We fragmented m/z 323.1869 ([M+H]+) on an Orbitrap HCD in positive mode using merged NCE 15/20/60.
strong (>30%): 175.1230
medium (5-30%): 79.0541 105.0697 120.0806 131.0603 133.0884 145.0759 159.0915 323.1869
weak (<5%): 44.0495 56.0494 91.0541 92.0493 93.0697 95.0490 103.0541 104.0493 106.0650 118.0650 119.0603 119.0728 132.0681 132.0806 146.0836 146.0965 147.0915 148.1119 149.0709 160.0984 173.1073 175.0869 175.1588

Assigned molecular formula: C19H22N4O. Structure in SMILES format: CCN(CC)c1ccc(C=Nn2c(C)cc(C)c(C#N)c2=O)cc1.
